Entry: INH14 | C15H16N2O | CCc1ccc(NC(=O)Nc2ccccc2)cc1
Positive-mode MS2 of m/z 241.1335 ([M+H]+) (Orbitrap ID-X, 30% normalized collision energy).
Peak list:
{"Mz": [94.0647, 120.0806, 122.0961, 148.0755, 241.1340], "height": [100, 3, 45, 2, 12], "assignment": ["C6H8N+", "C8H10N+", "C8H12N+", "C9H10NO+", "C15H17N2O+"]}
